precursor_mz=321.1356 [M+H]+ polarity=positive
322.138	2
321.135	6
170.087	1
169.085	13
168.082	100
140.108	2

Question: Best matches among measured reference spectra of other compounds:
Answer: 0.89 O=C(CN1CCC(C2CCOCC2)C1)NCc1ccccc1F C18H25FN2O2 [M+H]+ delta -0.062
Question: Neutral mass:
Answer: 320.1273
Question: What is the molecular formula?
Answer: C18H16N4O2
Question: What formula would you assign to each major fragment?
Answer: 168.082 C12H10N+
Question: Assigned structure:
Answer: Cn1nc(C(=O)NC(c2ccccc2)c2ccccn2)ccc1=O
Question: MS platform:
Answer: Bruker timsTOF Pro 2
Question: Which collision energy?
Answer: 20 eV
Question: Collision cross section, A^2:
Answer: 178.6
